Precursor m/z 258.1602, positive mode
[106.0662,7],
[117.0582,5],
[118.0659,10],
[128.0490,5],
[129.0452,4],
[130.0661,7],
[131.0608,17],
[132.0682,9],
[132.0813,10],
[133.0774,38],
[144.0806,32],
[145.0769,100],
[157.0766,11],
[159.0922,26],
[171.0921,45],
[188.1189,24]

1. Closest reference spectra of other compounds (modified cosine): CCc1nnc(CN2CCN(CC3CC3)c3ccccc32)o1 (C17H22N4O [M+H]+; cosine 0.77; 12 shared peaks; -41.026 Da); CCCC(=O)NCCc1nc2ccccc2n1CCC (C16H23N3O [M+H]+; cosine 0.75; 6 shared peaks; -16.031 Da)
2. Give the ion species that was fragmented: [M+H]+
3. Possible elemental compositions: C15H19N3O (+0.4 ppm), C12H20FN3O2 (-4.0 ppm), C9H21F2N3O3 (-8.5 ppm); 8 CHNOPSFCl formulas within 10 ppm
4. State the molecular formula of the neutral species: C15H19N3O
5. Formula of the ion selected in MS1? C15H20N3O+
6. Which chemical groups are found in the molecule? amide, aniline nitrogen, nitrile, benzene ring, piperazine
7. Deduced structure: CC(C)C(=O)N1CCN(c2ccccc2C#N)CC1
8. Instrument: Bruker timsTOF Pro 2
9. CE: 40 eV
10. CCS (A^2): 159.8
